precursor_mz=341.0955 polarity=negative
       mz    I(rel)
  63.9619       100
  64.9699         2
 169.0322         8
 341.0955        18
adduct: [M-H]-
candidate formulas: C12H19N6O2PS (0.0 ppm), C19H11FN6 (-0.4 ppm), C15H22ClF3OS (-1.2 ppm), C18H18N2O3S (-3.0 ppm), C10H16F6N2O4 (+3.9 ppm); 45 CHNOPSFCl formulas within 5 ppm
formula: C18H18N2O3S
precursor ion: C18H17N2O3S-
fragments: 169.0322 C8H9O2S-; 63.9619 O2S-
smiles: Cc1cccc(CS(=O)(=O)NCc2ccc(-c3ccco3)nc2)c1
instrument: Orbitrap ID-X
collision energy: NCE 30%
